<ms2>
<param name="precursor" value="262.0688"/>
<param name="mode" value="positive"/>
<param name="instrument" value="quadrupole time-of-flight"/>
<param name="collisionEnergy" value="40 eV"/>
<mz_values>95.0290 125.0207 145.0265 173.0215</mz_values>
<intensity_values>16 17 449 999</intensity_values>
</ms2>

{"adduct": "[M+H]+", "formula": "C11H10F3NO3", "fragments": "173.0215 C8H4F3O+; 145.0265 C7H4F3+", "smiles": "CC(NC(=O)c1cc(C(F)F)ccc1F)C(=O)O"}
